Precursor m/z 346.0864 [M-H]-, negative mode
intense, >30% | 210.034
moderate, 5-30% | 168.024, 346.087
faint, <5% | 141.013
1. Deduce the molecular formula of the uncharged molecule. C16H17N3O4S
2. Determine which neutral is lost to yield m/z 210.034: C8H8O2
3. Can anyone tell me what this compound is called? N-[4-(8-methoxy-2,3,4,5-tetrahydro-1,4-benzoxazepine-4-carbonyl)-1,3-thiazol-2-yl]acetamide
4. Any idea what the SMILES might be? COc1ccc2c(c1)OCCN(C(=O)c1csc(NC(C)=O)n1)C2
5. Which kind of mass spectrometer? Bruker timsTOF Pro 2
6. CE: 20 eV
7. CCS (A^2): 183.8
